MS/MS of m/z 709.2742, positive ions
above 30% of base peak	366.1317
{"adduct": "[2M+Na]+", "formula": "C19H21NO5", "fragments": "366.1317 C19H21NNaO5+", "instrument": "Bruker timsTOF Pro 2", "collision_energy": "40 eV", "ccs": "252.4"}
